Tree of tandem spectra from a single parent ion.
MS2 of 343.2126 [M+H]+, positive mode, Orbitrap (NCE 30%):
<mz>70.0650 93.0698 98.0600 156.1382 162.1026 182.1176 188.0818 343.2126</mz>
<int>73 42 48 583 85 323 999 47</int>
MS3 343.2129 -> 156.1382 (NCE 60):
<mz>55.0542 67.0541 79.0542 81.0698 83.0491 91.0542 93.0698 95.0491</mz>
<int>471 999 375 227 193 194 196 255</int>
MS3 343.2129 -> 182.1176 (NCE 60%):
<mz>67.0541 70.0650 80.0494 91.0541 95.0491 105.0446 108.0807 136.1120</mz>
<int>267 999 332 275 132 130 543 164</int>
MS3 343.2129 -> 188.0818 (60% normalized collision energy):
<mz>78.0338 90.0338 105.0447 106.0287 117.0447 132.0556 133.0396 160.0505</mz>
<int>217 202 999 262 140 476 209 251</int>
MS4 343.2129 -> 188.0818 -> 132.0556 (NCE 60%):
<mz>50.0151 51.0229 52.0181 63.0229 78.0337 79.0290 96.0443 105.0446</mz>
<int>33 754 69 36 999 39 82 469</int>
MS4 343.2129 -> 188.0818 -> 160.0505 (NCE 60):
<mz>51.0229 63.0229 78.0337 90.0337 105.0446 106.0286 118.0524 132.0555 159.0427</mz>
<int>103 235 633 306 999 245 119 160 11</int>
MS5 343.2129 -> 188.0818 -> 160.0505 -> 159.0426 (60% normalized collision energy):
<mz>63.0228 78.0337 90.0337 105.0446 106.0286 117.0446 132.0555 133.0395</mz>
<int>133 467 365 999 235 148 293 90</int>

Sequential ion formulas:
C19H27N4O2+ -(C10H9N3O)-> C9H18NO+
C19H27N4O2+ -(C9H11N3)-> C10H16NO2+
C19H27N4O2+ -(C9H17NO)-> C10H10N3O+ -(C3H4O)-> C7H6N3+
C19H27N4O2+ -(C9H17NO)-> C10H10N3O+ -(C2H4)-> C8H6N3O+ -(H)-> C8H5N3O+
- So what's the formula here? C19H26N4O2
- Identify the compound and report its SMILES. C1COCCC1C1CCCN1C(=O)Nc1ccc2cnn(CC)c2c1
